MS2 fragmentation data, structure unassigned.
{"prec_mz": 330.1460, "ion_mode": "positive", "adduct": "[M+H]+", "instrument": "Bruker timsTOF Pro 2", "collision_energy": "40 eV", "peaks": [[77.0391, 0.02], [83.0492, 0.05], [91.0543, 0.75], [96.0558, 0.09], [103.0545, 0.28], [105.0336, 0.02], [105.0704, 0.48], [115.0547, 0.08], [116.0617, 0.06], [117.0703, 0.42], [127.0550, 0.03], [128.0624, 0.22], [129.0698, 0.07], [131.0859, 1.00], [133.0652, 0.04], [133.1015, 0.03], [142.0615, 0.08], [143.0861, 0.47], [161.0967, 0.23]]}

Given [M+H]+, one obtains M = 330.1460 - 1.0073 = 329.1387 Da.
Considering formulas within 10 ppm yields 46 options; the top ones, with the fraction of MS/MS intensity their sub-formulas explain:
C17H19N3O4 +3.5 ppm, 99%
C11H20N7O3P +6.7 ppm, 99%
C12H17F2N7O2 -7.5 ppm, 99%
Result: C17H19N3O4 (+3.5 ppm, RDBE 10). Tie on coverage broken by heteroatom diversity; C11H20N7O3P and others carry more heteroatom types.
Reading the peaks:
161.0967 C11H13O+, loss of C6H7N3O3
143.0861 C11H11+, loss of C6H9N3O4
131.0859 C10H11+, loss of C7H9N3O4
128.0624 C10H8+, loss of C7H12N3O4
117.0703 C9H9+, loss of C8H11N3O4
105.0704 C8H9+, loss of C9H11N3O4
103.0545 C8H7+, loss of C9H13N3O4
96.0558 C4H6N3+, loss of C13H14O4
91.0543 C7H7+, loss of C10H13N3O4
Proposed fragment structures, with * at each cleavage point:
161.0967 *C1(c2ccccc2)CCOCC1
96.0558 *Cn1ccc(N*)n1
So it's O=C(O)Cn1ccc(NC(=O)C2(c3ccccc3)CCOCC2)n1, which fits C17H19N3O4.
